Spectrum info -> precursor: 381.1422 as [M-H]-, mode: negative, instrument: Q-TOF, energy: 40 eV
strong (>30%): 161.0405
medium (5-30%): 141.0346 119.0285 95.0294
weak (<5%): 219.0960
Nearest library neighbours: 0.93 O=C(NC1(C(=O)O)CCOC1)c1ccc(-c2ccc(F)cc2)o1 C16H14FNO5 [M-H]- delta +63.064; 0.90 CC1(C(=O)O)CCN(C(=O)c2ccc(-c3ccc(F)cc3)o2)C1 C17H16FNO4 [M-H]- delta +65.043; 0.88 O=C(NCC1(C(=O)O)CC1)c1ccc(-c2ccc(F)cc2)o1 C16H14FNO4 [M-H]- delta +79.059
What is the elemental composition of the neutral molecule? C22H20F2N2O2
Key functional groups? amide; aniline nitrogen; benzene ring; pyrrolidine; furan; aryl fluoride
Deduced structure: O=C(NCC1CCN(c2ccc(F)cc2)C1)c1ccc(-c2ccccc2F)o1
